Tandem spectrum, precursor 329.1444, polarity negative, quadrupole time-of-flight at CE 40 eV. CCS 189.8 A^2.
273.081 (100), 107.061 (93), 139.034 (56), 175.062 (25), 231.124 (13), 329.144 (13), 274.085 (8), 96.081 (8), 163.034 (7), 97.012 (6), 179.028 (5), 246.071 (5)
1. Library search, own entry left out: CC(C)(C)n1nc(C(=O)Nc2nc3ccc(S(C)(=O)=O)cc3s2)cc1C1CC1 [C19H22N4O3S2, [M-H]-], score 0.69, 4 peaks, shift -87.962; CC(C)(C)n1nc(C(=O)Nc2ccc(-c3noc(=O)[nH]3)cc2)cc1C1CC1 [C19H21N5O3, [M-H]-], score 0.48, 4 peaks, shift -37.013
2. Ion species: [M-H]-
3. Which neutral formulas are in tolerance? C17H22N4OS (+0.7 ppm), C15H29Cl2FO2 (-3.6 ppm), C11H25Cl2FN6 (+4.5 ppm), C10H19FN10S (+5.4 ppm), C13H24F2O7 (+8.1 ppm); 45 CHNOPSFCl formulas within 10 ppm
4. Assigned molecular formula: C17H22N4OS
5. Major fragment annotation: 273.081 C13H13N4OS-, 246.071 C12H12N3OS-, 139.034 C6H7N2S-, 107.061 C6H7N2-
6. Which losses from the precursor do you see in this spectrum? C4H8 (butene) to 273.081
7. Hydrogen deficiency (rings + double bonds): 9
8. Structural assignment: O=C(Nc1nc(C2CC2)cs1)c1cc(C2CC2)nn1C(C)(C)C
